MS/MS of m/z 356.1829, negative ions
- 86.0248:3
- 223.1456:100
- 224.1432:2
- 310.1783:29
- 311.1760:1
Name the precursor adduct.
[M+HCOO]-
Exact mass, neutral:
311.1845
Formulas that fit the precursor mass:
C15H25N3O4 (+0.6 ppm), C9H26N7O3P (+3.9 ppm), C16H26FN3S (+5.0 ppm); 20 CHNOPSFCl formulas within 10 ppm
Which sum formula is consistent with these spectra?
C15H25N3O4
Major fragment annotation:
310.1783 C15H24N3O4-, 223.1456 C12H19N2O2-
What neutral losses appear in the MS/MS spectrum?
CH2O2 (formic acid from the adduct) to 310.1783
Name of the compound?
N-ethyl-1-[3-(2-oxo-1,3-oxazolidin-3-yl)propanamido]cyclohexane-1-carboxamide
Structure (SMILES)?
CCNC(=O)C1(NC(=O)CCN2CCOC2=O)CCCCC1
Instrument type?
Bruker timsTOF Pro 2
Which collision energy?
20 eV
CCS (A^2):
179.7
